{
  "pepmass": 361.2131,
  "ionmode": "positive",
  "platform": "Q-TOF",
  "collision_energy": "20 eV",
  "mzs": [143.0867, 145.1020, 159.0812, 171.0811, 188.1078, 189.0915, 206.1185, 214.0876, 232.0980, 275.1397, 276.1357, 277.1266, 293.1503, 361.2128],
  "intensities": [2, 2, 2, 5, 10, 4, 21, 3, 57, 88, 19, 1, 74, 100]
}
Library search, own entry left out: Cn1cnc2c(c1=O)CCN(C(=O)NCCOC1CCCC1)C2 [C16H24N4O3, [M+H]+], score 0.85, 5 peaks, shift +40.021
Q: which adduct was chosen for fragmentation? [M+H]+
What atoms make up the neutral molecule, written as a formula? C20H28N2O4
Best-matching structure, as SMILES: O=C(O)c1ccccc1C1CCN(C(=O)NCCOC2CCCC2)CC1
